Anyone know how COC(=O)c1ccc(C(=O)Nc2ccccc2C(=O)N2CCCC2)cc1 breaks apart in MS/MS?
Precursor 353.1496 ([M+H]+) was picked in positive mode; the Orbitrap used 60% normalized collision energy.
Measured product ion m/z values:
72.0804 999 C4H10N+
105.0330 20 C7H5O+
135.0435 40 C8H7O2+
146.0231 213 C8H4NO2+
163.0384 681 C9H7O3+
282.0757 67 C16H12NO4+
